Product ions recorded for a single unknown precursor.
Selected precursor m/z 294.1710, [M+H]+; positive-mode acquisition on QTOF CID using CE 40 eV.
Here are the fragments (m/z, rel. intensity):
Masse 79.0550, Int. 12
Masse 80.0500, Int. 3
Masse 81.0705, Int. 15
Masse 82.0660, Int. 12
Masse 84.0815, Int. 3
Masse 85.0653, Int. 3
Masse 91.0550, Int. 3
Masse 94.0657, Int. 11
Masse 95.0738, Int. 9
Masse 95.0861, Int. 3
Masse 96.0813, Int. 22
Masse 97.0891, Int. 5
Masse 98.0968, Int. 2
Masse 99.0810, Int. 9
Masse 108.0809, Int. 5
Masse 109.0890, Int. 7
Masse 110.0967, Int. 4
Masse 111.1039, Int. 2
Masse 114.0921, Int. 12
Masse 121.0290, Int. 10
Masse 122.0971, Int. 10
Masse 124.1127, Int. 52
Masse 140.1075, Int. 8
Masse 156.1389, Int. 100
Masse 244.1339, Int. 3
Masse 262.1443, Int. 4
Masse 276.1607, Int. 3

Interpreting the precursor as [M+H]+ gives M = 294.1710 - 1.0073, i.e. 293.1637 Da.
10 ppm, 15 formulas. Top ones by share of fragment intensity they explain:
C9H23N7O2S +1.1 ppm, 96%
C16H23NO4 +3.5 ppm, 98%
C14H25F2NOS +4.2 ppm, 95%
C14H20FN5O -5.0 ppm, 94%
C10H24N5O3P +7.0 ppm, 96%
Parsimony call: C16H23NO4 (+3.5 ppm, RDBE 6) beats C9H23N7O2S, which covers the fragments equally but needs more heteroatom kinds.
Product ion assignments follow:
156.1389 C9H18NO+, loss of C7H6O3
124.1127 C8H14N+, loss of C8H10O4
122.0971 C8H12N+, loss of C8H12O4
114.0921 C6H12NO+, loss of C10H12O3
96.0813 C6H10N+, loss of C10H14O4
94.0657 C6H8N+, loss of C10H16O4
82.0660 C5H8N+, loss of C11H16O4
81.0705 C6H9+, loss of C10H15NO4
79.0550 C6H7+, loss of C10H17NO4
Putative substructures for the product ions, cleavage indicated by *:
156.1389 *CCN1CCC(COC)CC1
124.1127 *CCN1CCC(C*)CC1
122.0971 *CCN1CCC(C*)CC1
114.0921 *OCC1CCN(*)CC1
Record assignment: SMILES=COCC1CCN(CCOc2ccccc2C(=O)O)CC1; formula=C16H23NO4
